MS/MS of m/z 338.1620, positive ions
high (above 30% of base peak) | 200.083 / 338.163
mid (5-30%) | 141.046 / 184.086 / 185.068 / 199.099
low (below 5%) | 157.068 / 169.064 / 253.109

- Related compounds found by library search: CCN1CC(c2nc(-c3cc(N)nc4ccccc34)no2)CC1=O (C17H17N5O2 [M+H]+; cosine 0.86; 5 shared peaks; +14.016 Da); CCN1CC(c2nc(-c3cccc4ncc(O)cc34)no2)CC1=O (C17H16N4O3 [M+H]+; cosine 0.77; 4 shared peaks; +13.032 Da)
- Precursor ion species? [M+H]+
- Neutral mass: 337.1539
- Formulas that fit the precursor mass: C11H24F4N3O2P (+1.5 ppm), C18H19N5O2 (+2.5 ppm), C18H27NOS2 (+3.9 ppm), C15H23ClF3N3 (+4.3 ppm); 37 CHNOPSFCl formulas within 10 ppm
- Formula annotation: C18H19N5O2
- Which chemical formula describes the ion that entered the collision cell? C18H20N5O2+
- Which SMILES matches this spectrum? CCN1CC(c2nc(-c3cc(NC)nc4ccccc34)no2)CC1=O
- Which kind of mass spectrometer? Bruker timsTOF Pro 2
- Energy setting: 20/40/60 eV combined
- CCS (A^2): 187.7
